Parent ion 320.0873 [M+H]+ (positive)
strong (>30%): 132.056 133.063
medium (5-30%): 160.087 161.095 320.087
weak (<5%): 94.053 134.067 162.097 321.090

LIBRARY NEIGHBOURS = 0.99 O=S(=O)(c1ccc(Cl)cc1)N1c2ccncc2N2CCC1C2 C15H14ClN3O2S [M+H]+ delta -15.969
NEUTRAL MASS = 319.0791
FORMULA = C15H14FN3O2S
PRECURSOR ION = C15H15FN3O2S+
FRAGMENTS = 160.087 C9H10N3+, 132.056 C7H6N3+
SMILES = O=S(=O)(c1ccccc1F)N1c2ccncc2N2CCC1C2
INSTRUMENT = Bruker timsTOF Pro 2
COLLISION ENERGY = 40 eV
CCS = 165.6
